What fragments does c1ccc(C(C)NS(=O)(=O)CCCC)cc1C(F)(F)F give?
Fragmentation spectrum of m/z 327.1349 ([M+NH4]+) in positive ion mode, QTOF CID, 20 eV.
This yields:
112.0764 5
138.0584 100
140.0579 7
141.0679 8
173.0548 27
173.0601 40
173.0634 9
174.0676 7
217.1284 7
217.1327 6
217.1360 15
254.0779 7
CCS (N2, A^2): 173.7
